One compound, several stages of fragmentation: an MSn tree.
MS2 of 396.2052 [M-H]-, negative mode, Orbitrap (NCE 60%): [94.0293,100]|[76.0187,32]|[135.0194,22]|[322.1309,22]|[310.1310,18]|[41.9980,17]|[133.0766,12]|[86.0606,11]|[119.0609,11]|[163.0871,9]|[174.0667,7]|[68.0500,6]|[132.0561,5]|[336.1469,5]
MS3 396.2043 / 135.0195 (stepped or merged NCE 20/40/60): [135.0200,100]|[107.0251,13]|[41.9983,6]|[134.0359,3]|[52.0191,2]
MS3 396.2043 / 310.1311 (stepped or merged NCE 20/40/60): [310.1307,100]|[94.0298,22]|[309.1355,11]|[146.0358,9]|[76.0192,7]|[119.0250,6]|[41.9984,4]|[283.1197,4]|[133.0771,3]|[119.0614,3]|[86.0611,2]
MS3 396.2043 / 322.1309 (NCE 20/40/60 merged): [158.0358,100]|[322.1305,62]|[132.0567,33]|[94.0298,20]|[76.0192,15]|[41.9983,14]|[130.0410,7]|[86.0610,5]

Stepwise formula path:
C21H26N5O3-, minus C5H10O gives C16H16N5O2-
C21H26N5O3-, minus C4H10O gives C17H16N5O2-
Formula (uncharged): C21H27N5O3. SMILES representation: CC1CN(c2ccc(NC(=O)c3ccc(N4CCOCC4)nc3)cn2)CC(C)O1.
